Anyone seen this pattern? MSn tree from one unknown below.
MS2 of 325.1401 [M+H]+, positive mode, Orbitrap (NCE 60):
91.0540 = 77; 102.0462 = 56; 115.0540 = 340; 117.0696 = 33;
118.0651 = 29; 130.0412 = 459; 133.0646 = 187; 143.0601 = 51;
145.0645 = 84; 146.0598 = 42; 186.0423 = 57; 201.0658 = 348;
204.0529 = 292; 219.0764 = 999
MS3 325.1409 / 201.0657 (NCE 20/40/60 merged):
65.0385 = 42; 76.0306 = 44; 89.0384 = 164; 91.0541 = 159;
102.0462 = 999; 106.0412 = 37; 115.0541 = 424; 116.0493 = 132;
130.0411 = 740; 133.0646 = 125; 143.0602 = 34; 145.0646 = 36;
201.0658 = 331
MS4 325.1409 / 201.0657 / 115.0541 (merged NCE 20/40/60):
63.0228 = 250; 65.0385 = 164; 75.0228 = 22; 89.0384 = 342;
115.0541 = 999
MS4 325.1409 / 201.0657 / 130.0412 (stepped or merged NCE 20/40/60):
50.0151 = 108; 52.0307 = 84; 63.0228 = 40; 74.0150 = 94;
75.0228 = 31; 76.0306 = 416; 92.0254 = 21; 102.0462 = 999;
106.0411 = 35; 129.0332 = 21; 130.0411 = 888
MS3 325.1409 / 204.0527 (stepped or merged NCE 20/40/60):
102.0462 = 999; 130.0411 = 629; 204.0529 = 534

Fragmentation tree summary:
C16H17N6O2+, minus C5H8N4 gives C11H9N2O2+
Neutral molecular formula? C16H16N6O2. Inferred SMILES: COc1ccccc1-c1cc(C(=O)N2CC(n3nccn3)C2)[nH]n1.
